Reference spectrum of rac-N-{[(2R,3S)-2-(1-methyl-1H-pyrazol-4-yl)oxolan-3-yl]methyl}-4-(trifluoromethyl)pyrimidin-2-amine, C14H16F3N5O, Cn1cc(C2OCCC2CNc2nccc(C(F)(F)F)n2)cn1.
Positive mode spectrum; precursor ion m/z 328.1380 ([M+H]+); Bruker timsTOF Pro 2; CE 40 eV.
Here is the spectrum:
95.061;0.097|122.084;0.073|123.092;0.145 C7H11N2+|
135.092;0.247 C8H11N2+|153.103;1.000 C8H13N2O+|156.037;0.099|
165.103;0.100 C9H13N2O+|176.044;0.869 C6H5F3N3+
